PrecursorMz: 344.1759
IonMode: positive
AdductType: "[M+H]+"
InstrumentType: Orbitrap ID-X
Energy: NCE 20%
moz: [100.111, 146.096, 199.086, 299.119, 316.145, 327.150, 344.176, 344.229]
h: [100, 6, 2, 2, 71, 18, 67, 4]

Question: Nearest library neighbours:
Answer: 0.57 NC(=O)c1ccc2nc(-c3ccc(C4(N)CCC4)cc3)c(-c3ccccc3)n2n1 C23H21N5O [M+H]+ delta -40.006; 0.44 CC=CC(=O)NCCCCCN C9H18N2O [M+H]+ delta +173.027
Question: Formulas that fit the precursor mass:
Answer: C14H23ClFN7 (-0.4 ppm), C22H21N3O (+0.5 ppm), C11H26FN5O4S (-1.0 ppm), C13H30ClN3O3S (-3.0 ppm), C15H18FN9 (+5.0 ppm); 25 CHNOPSFCl formulas within 5 ppm
Question: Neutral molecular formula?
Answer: C22H21N3O
Question: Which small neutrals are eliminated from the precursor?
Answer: H3N (ammonia) to 327.150, C2H4 (ethylene) to 316.145
Question: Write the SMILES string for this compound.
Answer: NC(=O)c1cnc(-c2ccc(C3(N)CCC3)cc2)c(-c2ccccc2)c1
Question: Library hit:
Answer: AZD-26
